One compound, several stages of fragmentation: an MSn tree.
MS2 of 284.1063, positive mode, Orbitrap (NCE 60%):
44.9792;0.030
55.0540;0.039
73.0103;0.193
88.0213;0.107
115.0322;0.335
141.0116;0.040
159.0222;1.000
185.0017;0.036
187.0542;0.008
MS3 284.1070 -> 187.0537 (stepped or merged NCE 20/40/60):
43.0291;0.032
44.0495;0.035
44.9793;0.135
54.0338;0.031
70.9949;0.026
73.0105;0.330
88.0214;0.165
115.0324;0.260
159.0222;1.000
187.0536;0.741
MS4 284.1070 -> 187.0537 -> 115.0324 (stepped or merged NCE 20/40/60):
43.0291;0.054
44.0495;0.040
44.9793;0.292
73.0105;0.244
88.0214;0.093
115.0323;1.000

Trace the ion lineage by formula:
C12H18N3O3S+ -(C5H7NO)-> C7H11N2O2S+ -(C3H4O2)-> C4H7N2S+
State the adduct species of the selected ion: [M+H]+
Formula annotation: C12H17N3O3S
Q: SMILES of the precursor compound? CCOC(=O)c1sc(NC(=O)NCC2CC2)nc1C
